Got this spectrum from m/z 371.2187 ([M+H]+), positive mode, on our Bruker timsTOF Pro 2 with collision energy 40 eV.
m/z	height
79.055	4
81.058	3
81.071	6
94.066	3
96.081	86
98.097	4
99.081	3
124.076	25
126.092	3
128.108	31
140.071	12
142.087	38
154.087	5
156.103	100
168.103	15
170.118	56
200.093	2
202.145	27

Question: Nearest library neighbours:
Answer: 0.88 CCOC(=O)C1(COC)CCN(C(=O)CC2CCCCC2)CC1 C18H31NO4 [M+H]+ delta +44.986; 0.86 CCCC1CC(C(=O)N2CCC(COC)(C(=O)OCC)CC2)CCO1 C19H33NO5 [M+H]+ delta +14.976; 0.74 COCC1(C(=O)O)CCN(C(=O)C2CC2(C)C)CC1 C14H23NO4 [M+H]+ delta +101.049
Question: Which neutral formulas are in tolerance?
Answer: C19H26N6O2 (-0.8 ppm), C18H30N2O6 (+2.8 ppm), C17H31N4O3P (-5.3 ppm), C17H33F2O4P (+8.0 ppm); 48 CHNOPSFCl formulas within 10 ppm
Question: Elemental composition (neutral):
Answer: C18H30N2O6
Question: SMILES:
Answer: CCOC(=O)C1(COC)CCN(C(=O)NC2CCC(C(=O)O)CC2)CC1
